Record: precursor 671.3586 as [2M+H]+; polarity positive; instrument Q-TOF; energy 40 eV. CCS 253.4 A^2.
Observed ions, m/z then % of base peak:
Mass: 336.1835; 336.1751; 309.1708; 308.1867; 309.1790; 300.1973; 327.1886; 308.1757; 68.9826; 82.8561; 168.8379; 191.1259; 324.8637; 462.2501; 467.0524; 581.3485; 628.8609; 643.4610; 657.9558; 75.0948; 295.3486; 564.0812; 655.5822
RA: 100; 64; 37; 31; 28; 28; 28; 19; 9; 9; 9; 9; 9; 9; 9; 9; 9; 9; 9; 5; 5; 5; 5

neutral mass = 335.1746
formula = C19H21N5O
precursor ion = C38H43N10O2+
groups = benzene ring, morpholine
smiles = Cc1ccc(-n2nnnc2N2CCOC(C)(c3ccccc3)C2)cc1
